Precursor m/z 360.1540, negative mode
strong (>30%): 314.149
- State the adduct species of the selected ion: [M+HCOO]-
- State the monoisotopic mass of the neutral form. 315.1558
- Suggest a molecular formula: C15H20F3N3O
- Peak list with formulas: 314.149 C15H19F3N3O-
- Contained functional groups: amide, imidazole, trifluoromethyl
- Proposed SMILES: O=C(NCc1ncc(C(F)(F)F)[nH]1)C1CC1C1CCCCC1
- MS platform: Orbitrap ID-X
- Which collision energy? NCE 15%
